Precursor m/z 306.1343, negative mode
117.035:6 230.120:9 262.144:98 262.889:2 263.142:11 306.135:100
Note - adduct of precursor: [M-H]-
Formula: C16H21NO5
Which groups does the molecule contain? carboxylic acid; amide; methoxy; benzene ring; pyrrolidine
SMILES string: COCC1CC(OC)CN1C(=O)Cc1ccc(C(=O)O)cc1
Name: 4-{2-[(2S,4S)-4-methoxy-2-(methoxymethyl)pyrrolidin-1-yl]-2-oxoethyl}benzoic acid
Instrument: Bruker timsTOF Pro 2
Collision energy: 20 eV
CCS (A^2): 190.2
